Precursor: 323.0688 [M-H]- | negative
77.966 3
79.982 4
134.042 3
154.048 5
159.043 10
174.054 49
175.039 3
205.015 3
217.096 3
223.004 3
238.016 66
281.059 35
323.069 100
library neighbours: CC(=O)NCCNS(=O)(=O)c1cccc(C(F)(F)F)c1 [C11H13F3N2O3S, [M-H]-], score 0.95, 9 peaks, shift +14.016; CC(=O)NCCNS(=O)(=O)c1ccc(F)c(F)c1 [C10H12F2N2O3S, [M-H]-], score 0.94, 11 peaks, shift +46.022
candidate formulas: C12H15F3N2O3S (+1.6 ppm), C15H17FN2OS2 (-1.7 ppm), C9H17ClN6O3S (-3.3 ppm); 87 CHNOPSFCl formulas within 10 ppm
formula: C12H15F3N2O3S
precursor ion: C12H14F3N2O3S-
smiles: CC(=O)NCCNS(=O)(=O)c1ccc(C)c(C(F)(F)F)c1
name: N-{2-[4-methyl-3-(trifluoromethyl)benzenesulfonamido]ethyl}acetamide
instrument: Bruker timsTOF Pro 2
collision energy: stepped 20/40/60 eV
ccs: 170.6
